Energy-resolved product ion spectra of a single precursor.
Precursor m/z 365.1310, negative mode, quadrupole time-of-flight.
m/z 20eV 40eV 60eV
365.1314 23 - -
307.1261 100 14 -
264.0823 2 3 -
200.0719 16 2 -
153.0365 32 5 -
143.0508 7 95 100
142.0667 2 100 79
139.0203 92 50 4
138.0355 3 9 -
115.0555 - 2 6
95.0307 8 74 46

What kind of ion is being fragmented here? [M-H]-. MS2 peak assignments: 200.0719 C12H10NO2-; 143.0508 C10H7O-; 95.0307 C6H4F-. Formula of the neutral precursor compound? C21H19FN2O3. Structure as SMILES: O=C(COc1ccc2ccccc2c1)NCCNC(=O)c1ccc(F)cc1.
